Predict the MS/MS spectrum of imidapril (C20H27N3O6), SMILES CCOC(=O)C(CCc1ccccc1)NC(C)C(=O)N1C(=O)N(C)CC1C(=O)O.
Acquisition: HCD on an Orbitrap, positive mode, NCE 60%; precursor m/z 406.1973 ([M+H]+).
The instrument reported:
44.049 14 C2H6N+
55.018 36 C3H3O+
56.049 28 C3H6N+
91.054 75 C7H7+
99.055 47 C4H7N2O+
102.055 18 C4H8NO2+
117.070 100 C9H9+
145.061 56 C5H9N2O3+
